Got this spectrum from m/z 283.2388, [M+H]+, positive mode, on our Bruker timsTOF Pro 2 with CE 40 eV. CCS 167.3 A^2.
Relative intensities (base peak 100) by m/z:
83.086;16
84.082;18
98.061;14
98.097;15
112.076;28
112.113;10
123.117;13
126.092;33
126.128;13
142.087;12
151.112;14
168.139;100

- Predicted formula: C16H30N2O2
- Putative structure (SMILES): COC1CCN(C(=O)N2CCCC2CC(C)(C)C)CC1
- Name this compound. 1-[2-(2,2-dimethylpropyl)pyrrolidine-1-carbonyl]-4-methoxypiperidine
